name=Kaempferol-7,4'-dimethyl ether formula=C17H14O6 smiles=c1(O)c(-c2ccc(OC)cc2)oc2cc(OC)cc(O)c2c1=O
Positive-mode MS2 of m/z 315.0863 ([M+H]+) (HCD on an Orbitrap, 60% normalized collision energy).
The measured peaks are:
mz,intensity
121.064,39
167.033,54
229.049,35
243.065,41
244.073,72
271.060,50
272.068,100
300.062,44
